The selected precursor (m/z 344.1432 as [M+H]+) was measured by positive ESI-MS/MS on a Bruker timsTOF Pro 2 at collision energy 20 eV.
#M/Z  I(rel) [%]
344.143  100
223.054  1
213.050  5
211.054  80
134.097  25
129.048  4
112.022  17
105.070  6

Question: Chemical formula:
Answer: C18H21N3O2S
Question: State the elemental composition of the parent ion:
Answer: C18H22N3O2S+
Question: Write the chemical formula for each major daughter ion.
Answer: 134.097 C9H12N+; 112.022 C5H6NS+; 105.070 C8H9+
Question: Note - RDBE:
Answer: 10
Question: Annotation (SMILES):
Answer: c1ccccc1CCN1CC(C(=O)NCc2nc(C)cs2)CC1=O
